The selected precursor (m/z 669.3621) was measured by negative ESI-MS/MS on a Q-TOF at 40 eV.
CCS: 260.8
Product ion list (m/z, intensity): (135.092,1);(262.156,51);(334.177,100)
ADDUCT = [2M-H]-
FORMULA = C17H25N3O4
FRAGMENTS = 334.177 C17H24N3O4-; 262.156 C14H20N3O2-
SMILES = n1(C2CCCC2)ccc(C(=O)N(CCC(=O)O)C2CCOCC2)n1
